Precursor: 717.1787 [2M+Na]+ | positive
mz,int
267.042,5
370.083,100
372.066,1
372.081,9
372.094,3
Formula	C16H17N3O4S
Rdbe	10
Instrument	Bruker timsTOF Pro 2
Collision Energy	40 eV
Ccs	249.7
